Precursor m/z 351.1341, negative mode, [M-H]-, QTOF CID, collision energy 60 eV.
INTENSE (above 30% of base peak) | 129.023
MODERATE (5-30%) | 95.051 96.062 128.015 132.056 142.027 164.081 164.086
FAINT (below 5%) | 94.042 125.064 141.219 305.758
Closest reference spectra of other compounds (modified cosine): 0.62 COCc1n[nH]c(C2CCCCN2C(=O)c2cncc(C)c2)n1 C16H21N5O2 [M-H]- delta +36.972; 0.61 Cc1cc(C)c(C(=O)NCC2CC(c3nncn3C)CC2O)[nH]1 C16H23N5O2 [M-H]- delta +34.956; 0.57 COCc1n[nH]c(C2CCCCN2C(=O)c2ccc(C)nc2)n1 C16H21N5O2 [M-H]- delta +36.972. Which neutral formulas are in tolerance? C15H21ClN6O2 (-0.2 ppm), C15H20F4N2O3 (+1.1 ppm), C20H23ClF2O (+2.3 ppm), C23H22ClF (+5.6 ppm), C16H27F2O2PS (-6.7 ppm); 72 CHNOPSFCl formulas within 10 ppm. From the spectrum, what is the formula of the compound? C15H21ClN6O2. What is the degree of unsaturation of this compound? 8. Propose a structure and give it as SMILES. COCc1nc2n(n1)CC(NC(=O)Cn1nc(C)c(Cl)c1C)CC2.
